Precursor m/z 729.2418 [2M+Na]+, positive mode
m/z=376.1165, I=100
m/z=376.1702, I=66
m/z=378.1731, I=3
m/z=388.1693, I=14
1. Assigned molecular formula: C20H19NO5
2. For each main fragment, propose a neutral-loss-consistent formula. 376.1165 C20H19NNaO5+
3. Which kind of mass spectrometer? Bruker timsTOF Pro 2
4. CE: 20 eV
5. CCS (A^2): 268.8
